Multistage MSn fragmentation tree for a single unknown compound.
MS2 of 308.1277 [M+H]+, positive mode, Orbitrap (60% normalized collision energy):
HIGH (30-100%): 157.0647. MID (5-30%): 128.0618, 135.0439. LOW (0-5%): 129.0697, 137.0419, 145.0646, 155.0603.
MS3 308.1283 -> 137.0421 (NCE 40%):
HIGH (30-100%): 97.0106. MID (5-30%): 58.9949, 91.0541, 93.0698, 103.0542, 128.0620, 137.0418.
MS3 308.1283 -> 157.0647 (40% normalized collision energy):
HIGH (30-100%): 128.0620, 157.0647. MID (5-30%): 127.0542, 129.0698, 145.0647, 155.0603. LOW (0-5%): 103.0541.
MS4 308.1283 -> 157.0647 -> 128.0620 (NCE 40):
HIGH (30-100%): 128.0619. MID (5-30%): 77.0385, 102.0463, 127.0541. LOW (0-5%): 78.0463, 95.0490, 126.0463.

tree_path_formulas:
C19H18NO3+ -(C8H9NO2)-> C11H9O+ -(CHO)-> C10H8+
{"formula": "C19H17NO3", "smiles": "c1cc(CNC(=O)c2ccc(OC)cc2)ccc1-c1ccoc1"}
